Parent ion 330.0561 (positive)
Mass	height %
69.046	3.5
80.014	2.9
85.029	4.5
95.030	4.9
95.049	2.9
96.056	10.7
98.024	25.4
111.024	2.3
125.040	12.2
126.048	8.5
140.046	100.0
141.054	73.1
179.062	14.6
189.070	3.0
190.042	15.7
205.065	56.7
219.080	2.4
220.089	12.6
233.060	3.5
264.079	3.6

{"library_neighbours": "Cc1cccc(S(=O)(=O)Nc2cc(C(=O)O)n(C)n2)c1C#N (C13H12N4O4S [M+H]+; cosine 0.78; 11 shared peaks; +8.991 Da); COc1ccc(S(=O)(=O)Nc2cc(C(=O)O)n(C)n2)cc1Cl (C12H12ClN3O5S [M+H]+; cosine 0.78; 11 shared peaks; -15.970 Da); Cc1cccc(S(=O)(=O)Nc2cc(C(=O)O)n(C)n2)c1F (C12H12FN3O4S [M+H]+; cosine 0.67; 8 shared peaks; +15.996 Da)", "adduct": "[M+H]+", "formula": "C12H12FN3O5S", "fragments": "125.040 C7H6FO+, 95.030 C6H4F+, 69.046 C3H5N2+", "smiles": "COc1ccc(S(=O)(=O)Nc2cc(C(=O)O)n(C)n2)cc1F", "instrument": "Bruker timsTOF Pro 2", "collision_energy": "40 eV", "ccs": "174.2"}
